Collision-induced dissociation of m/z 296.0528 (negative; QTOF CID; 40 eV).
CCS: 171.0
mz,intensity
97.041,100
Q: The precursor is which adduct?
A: [M-H]-
Q: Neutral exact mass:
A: 297.0606
Q: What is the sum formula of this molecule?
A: C12H15N3O2S2
Q: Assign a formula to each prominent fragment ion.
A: 97.041 C4H5N2O-
Q: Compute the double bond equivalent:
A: 7
Q: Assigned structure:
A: s1cc(CSC(C)C(=O)Nc2cc(C)no2)nc1C
Q: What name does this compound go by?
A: N-(3-methyl-1,2-oxazol-5-yl)-2-{[(2-methyl-1,3-thiazol-4-yl)methyl]sulfanyl}propanamide
